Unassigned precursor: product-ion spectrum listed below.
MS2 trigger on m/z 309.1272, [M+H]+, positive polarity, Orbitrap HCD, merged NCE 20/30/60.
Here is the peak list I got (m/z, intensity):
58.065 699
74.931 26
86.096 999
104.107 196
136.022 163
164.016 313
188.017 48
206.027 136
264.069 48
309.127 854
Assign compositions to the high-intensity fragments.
164.016 C8H6NOS+, 86.096 C5H12N+, 58.065 C3H8N+
Which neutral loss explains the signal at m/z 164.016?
C7H15NO2
Peaks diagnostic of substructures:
58.065 = dimethyliminium
Proposed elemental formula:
C15H20N2O3S
Substructure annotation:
ester, lactam, tertiary amine, thioether, benzene ring
What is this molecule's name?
3-(dimethylamino)propyl (3-oxo-3,4-dihydro-2H-1,4-benzothiazin-2-yl)acetate
SMILES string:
c1cccc2c1NC(=O)C(CC(=O)OCCCN(C)C)S2
